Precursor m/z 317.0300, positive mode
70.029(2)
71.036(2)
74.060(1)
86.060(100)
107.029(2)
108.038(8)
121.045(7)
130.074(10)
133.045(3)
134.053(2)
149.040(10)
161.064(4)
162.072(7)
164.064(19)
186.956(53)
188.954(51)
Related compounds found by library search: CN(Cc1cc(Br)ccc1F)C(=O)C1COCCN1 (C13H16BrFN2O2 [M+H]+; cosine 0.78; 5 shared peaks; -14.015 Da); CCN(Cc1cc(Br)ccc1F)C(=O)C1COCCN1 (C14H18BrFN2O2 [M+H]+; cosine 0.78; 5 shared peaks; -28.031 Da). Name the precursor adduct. [M+H-CH3OH]+. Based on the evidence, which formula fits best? C13H18BrFN2O3. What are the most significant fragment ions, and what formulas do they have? 186.956 C7H5BrF+; 130.074 C5H10N2O2+; 86.060 C4H8NO+. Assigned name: 2-{[(5-bromo-2-fluorophenyl)methyl](2,2-dimethoxyethyl)amino}acetamide. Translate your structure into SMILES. COC(CN(CC(N)=O)Cc1cc(Br)ccc1F)OC. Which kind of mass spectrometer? Bruker timsTOF Pro 2. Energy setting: 40 eV. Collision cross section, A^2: 159.6.
